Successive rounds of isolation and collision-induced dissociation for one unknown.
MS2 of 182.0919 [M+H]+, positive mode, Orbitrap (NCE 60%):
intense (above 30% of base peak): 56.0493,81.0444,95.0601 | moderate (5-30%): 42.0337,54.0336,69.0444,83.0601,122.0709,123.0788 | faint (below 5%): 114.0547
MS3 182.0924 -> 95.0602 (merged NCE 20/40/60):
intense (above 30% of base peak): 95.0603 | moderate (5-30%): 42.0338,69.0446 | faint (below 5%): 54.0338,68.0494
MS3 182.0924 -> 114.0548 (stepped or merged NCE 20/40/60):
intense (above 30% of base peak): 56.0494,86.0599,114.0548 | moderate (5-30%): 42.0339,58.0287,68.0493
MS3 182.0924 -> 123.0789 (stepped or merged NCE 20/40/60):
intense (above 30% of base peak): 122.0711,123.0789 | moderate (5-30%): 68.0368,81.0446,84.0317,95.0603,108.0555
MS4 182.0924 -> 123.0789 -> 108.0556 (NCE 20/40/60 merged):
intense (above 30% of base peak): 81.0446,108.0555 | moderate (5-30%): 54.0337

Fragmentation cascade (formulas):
C8H12N3O2+ -(C3H5NO2)-> C5H7N2+
C8H12N3O2+ -(C3H4N2)-> C5H8NO2+
C8H12N3O2+ -(C2H3O2)-> C6H9N3+ -(CH3)-> C5H6N3+
Best-fit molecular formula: C8H11N3O2. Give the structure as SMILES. C(=O)(O)CN1CCn2ccnc2C1.
